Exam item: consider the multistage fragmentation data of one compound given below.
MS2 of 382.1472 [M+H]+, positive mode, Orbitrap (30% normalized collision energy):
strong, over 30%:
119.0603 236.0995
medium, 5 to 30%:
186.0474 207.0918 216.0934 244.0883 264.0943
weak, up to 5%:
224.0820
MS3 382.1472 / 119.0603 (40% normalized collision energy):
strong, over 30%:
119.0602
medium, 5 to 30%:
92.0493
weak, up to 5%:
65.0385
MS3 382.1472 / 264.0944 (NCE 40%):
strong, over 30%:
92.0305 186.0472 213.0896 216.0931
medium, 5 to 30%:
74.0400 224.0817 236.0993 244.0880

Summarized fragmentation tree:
C20H18F2N5O+, minus C13H11F2N3O gives C7H7N2+
C20H18F2N5O+, minus C7H6N2 gives C13H12F2N3O+
FORMULA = C20H17F2N5O
SMILES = Cn1ncc(NC(=O)C(c2ccccc2)n2cnc3ccccc32)c1C(F)F
